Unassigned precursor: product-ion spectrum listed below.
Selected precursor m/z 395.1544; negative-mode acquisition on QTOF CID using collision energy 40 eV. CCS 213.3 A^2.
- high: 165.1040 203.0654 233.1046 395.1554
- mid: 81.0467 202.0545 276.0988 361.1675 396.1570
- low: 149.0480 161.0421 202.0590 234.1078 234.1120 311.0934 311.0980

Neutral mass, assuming [M-H]-: 395.1544 + 1.0073 = 396.1617 Da.
Taking C21H24N4O2S from the 120 candidates at 10 ppm (-0.8 ppm error, RDBE 12).
Which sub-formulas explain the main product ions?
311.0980 C16H15N4OS-, loss of C5H8O
203.0654 C11H11N2S-, loss of C10H12N2O2
165.1040 C9H13N2O-, loss of C12H10N2OS
81.0467 C4H5N2-, loss of C17H18N2O2S
The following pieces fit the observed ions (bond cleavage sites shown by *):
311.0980 *n1ncc(C(=O)Nc2nc(-c3ccc(CC)cc3)cs2)c1C
203.0654 *Nc1nc(-c2ccc(CC)cc2)cs1
165.1040 *c1cnn(C2CCOCC2)c1C
81.0467 *c1cnn(*)c1C
Pretty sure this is CCc1ccc(-c2csc(NC(=O)c3cnn(C4CCOCC4)c3C)n2)cc1 - formula checks out as C21H24N4O2S.
